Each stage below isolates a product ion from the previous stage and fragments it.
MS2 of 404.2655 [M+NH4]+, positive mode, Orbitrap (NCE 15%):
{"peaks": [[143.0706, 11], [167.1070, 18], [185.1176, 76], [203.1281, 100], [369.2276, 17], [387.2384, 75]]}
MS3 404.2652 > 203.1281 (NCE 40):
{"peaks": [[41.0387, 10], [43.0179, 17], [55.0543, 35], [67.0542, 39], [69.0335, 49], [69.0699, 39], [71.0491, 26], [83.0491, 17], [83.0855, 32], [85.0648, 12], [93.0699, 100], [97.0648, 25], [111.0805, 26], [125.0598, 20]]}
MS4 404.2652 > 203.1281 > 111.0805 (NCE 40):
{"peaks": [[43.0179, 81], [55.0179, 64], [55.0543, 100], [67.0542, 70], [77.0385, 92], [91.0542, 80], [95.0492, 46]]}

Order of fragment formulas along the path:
C20H38NO7+ -(C10H19NO3)-> C10H19O4+ -(C3H8O3)-> C7H11O+
What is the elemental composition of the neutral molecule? C20H34O7. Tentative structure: CC(O)CC1CCC(C(C)C(=O)OC(C)CC2CCC(C(C)C(=O)O)O2)O1.
